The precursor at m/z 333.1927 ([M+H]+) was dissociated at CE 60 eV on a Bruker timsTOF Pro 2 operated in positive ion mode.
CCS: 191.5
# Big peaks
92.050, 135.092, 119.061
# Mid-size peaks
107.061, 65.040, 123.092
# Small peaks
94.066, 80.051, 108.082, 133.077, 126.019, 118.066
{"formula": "C17H24N4O3", "name": "5-[(tert-butoxy)methyl]-N-{[3-(dimethylamino)pyridin-2-yl]methyl}-1,2-oxazole-3-carboxamide", "smiles": "CN(C)c1cccnc1CNC(=O)c1cc(COC(C)(C)C)on1"}
